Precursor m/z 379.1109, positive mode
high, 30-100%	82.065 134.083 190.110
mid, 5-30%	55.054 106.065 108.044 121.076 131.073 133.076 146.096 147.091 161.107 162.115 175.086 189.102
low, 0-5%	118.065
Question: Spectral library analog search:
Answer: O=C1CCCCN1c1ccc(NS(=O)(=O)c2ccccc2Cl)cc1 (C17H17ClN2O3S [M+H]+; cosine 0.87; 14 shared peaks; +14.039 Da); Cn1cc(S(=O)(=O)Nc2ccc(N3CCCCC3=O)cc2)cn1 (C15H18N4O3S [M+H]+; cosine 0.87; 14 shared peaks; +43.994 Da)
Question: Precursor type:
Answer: [M+H]+
Question: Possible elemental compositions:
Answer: C18H22ClF3OS (+1.1 ppm), C18H19FN2O4S (-3.5 ppm), C12H27ClN2O5S2 (-3.6 ppm); 76 CHNOPSFCl formulas within 5 ppm
Question: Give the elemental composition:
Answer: C18H19FN2O4S
Question: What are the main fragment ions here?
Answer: 190.110 C11H14N2O+, 161.107 C10H13N2+, 134.083 C8H10N2+, 82.065 C5H8N+, 55.054 C4H7+
Question: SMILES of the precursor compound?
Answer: COc1ccc(F)cc1S(=O)(=O)Nc1ccc(N2CCCCC2=O)cc1
Question: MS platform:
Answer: Orbitrap ID-X
Question: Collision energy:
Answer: NCE 60%
